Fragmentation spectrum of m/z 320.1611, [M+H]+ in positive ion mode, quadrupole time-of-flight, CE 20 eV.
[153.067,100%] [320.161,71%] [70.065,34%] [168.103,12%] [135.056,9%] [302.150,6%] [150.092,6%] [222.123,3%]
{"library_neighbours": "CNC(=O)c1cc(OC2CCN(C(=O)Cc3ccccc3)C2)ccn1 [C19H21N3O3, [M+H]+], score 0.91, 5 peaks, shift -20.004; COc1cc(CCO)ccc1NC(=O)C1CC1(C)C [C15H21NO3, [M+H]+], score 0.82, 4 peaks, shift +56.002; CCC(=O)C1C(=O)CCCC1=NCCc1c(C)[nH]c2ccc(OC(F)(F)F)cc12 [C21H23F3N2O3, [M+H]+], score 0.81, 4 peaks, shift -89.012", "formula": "C16H21N3O4", "precursor_ion": "C16H22N3O4+", "fragments": "302.150 C16H20N3O3+, 168.103 C9H14NO2+, 153.067 C7H9N2O2+, 135.056 C7H7N2O+, 70.065 C4H8N+", "neutral_losses": "H2O (water) to 302.150", "diagnostic_ions": "70.065 = pyrrolinium (proline/pyrrolidine immonium)", "rdbe": "8", "groups": "amide; alcohol; pyridine; pyrrolidine", "smiles": "CNC(=O)c1cc(OC2CCN(C(=O)C3(O)CCC3)C2)ccn1"}
